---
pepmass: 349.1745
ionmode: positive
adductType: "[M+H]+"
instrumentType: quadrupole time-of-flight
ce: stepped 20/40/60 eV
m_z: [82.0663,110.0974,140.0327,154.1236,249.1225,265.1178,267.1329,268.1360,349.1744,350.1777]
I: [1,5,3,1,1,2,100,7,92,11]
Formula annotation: C16H23F3N2O3. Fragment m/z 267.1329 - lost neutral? C5H6O. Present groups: amide; piperidine; trifluoromethyl. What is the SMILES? O=C(C1CCC1)N1CCC(C2OCCC2NC(=O)C(F)(F)F)CC1.
